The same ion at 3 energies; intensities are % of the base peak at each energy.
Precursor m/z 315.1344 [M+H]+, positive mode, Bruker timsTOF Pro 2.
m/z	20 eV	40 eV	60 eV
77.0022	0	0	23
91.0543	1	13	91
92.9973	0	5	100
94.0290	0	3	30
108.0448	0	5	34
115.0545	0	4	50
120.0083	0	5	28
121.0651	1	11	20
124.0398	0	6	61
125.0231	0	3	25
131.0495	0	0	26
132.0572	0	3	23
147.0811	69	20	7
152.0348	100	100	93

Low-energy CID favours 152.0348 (C7H6NO3+), whereas high-energy CID favours 92.9973 (C5HO2+).
Elemental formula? C17H18N2O4
In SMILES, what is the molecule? C(=O)(NC1CC1c1cccc(OC)c1)c1c[nH]c(=O)cc1OC
